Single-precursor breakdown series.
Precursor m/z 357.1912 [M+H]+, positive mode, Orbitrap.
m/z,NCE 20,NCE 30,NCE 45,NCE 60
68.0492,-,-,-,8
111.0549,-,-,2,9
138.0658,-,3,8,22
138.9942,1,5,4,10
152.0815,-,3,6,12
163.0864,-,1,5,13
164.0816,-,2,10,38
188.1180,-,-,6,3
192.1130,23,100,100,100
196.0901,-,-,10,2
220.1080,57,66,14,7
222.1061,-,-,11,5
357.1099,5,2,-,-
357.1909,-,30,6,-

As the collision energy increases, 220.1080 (C11H14N3O2+) gives way to 192.1130 (C10H14N3O+) as the dominant ion.
1. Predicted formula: C19H24N4O3
2. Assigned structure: COc1ccc(C)cc1NC(=O)C1CCCN(c2ccc(=O)n(C)n2)C1
